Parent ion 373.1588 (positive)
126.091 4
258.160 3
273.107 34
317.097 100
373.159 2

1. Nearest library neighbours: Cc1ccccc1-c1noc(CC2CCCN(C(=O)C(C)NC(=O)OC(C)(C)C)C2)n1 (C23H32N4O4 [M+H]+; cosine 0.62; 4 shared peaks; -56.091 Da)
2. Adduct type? [M+H]+
3. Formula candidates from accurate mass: C13H24N8OS2 (+0.2 ppm), C20H22ClFN4 (-0.5 ppm), C15H19F3N6O2 (-1.7 ppm), C17H31ClF2S2 (-2.3 ppm), C21H17FN6 (+4.4 ppm); 50 CHNOPSFCl formulas within 5 ppm
4. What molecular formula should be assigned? C15H19F3N6O2
5. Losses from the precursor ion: C4H8 (butene) to 317.097; C5H8O2 (a Boc group, as isobutene + CO2) to 273.107
6. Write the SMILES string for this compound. CC(C)(C)OC(=O)N1CCN(c2ccc3nnc(C(F)(F)F)n3n2)CC1
7. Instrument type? Orbitrap ID-X
8. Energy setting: 30% (normalized)
